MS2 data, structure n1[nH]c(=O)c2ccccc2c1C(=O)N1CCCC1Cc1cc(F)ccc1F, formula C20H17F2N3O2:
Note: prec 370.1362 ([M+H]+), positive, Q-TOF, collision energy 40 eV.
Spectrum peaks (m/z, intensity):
90.0344/0.093
117.0452/0.125
127.0359/0.301
145.0401/1.000
153.0517/0.092
173.0349/0.991
181.0826/0.048
190.0620/0.020
198.1103/0.158
202.0613/0.075
CCS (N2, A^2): 175.2
